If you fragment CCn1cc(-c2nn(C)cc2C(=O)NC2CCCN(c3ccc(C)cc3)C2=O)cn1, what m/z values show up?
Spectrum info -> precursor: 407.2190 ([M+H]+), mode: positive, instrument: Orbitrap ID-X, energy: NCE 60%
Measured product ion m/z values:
moz: 203.0926 y: 100, moz: 175.0613 y: 79, moz: 148.0503 y: 37, moz: 162.0660 y: 16, moz: 134.0710 y: 8, moz: 120.0554 y: 6, moz: 160.1121 y: 3
